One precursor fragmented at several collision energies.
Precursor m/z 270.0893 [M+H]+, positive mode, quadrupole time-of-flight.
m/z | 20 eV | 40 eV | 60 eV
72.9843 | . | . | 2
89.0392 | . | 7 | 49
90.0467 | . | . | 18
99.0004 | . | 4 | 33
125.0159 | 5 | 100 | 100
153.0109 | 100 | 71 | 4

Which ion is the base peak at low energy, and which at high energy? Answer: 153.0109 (C8H6ClO+) and 125.0159 (C7H6Cl+), respectively.
formula	C13H16ClNO3
smiles	Cc1c(Cl)cccc1C(=O)NC(C(=O)O)C(C)C
